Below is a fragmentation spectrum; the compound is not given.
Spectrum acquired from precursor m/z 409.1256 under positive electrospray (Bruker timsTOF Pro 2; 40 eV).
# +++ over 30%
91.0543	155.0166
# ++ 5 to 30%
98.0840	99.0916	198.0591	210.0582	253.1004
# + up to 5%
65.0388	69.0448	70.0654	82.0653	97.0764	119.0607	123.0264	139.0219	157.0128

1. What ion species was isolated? [M+H]+
2. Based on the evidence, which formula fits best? C19H24N2O4S2
3. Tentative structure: c1cc(S(=O)(=O)N2CCCN(S(=O)(=O)c3ccc(C)cc3)CC2)ccc1C
